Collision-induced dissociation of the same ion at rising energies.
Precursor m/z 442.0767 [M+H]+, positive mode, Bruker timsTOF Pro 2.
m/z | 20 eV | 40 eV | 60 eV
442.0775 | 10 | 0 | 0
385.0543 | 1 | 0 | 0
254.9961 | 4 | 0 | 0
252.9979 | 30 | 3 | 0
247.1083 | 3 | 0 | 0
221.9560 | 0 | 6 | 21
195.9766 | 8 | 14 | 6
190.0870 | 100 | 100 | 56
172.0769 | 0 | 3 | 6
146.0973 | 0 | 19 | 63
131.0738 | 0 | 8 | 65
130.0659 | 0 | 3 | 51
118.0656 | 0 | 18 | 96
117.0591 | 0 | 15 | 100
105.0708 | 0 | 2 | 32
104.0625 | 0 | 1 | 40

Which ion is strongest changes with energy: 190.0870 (C11H12NO2+) at the low end, 117.0591 (C8H7N+) at the high end.
{"fragments": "252.9979 C10H10BrN2O+; 221.9560 C9H5BrNO+; 195.9766 C8H7BrN+; 190.0870 C11H12NO2+; 146.0973 C10H12N+; 131.0738 C9H9N+; 130.0659 C9H8N+; 118.0656 C8H8N+", "formula": "C21H20BrN3O3", "smiles": "CC(c1cccc(N2CCOC2=O)c1)N(C)C(=O)c1cc2cc(Br)ccc2[nH]1"}
